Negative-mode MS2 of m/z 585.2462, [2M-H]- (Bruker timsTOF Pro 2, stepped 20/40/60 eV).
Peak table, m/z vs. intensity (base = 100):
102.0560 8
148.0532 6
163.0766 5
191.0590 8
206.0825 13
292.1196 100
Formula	C15H19NO5
Fragments	292.1196 C15H18NO5-; 206.0825 C11H12NO3-; 191.0590 C10H9NO3-; 163.0766 C10H11O2-; 148.0532 C9H8O2-; 102.0560 C4H8NO2-
Groups	carboxylic acid, amide, methoxy, benzene ring
Smiles	C1Oc2ccc(OC)cc2CC1C(=O)NCC(C)C(=O)O
Name	3-[(6-methoxy-3,4-dihydro-2H-1-benzopyran-3-yl)formamido]-2-methylpropanoic acid
